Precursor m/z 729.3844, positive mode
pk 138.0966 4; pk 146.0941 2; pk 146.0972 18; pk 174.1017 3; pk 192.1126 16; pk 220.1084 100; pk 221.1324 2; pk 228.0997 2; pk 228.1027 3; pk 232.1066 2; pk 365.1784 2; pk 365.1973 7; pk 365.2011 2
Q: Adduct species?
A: [2M+H]+
Q: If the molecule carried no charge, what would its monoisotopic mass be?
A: 364.1899
Q: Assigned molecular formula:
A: C21H24N4O2
Q: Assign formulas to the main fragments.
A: 220.1084 C11H14N3O2+, 192.1126 C10H14N3O+, 146.0972 C10H12N+
Q: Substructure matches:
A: amide, lactam, benzene ring, pyrazole
Q: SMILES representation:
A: Cc1c(C2CC2)n[nH]c1NC(=O)C1CC(=O)N(c2ccc3c(c2)CCC3)C1
Q: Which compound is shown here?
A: N-(3-cyclopropyl-4-methyl-1H-pyrazol-5-yl)-1-(2,3-dihydro-1H-inden-5-yl)-5-oxopyrrolidine-3-carboxamide
Q: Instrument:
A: Bruker timsTOF Pro 2
Q: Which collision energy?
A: 60 eV
Q: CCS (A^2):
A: 276.6
